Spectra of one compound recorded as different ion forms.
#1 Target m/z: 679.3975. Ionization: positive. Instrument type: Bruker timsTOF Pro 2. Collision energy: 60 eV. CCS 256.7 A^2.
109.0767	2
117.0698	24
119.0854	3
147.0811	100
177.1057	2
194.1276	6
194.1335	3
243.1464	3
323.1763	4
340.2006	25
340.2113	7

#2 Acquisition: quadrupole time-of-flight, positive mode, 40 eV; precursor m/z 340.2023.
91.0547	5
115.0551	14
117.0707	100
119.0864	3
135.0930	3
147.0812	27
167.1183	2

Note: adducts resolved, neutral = 339.1951 from 679.3975 as [2M+H]+; 339.1950 from 340.2023 as [M+H]+.
So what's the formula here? C20H25N3O2
Q: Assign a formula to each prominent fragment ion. from the [M+H]+ precursor, 147.0812 C10H11O+; 117.0707 C9H9+; 115.0551 C9H7+; 91.0547 C7H7+
Name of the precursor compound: 6-{1-[(3,4-dihydro-1H-2-benzopyran-5-yl)methyl]-3,5-dimethyl-1H-pyrazol-4-yl}piperidin-2-one
Deduced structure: Cc1nn(Cc2cccc3c2CCOC3)c(C)c1C1CCCC(=O)N1
